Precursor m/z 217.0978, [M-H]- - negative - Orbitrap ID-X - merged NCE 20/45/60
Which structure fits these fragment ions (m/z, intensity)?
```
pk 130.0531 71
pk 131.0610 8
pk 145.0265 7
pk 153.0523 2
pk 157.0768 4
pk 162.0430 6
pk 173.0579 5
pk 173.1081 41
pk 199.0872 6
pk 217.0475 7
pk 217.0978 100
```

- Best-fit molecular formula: C12H14N2O2
- Structure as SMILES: CC(C)(Cc1nc2ccccc2[nH]1)C(=O)O
- What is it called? 3-(1H-1,3-benzodiazol-2-yl)-2,2-dimethylpropanoic acid
